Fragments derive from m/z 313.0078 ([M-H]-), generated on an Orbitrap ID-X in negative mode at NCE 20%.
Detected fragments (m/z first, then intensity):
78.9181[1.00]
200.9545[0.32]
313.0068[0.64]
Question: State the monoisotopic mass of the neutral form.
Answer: 314.0154
Question: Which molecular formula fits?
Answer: C13H15BrO4
Question: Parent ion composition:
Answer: C13H14BrO4-
Question: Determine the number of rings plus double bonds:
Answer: 6
Question: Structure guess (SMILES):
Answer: COc1cc(C(=O)O)cc(Br)c1OC1CCCC1
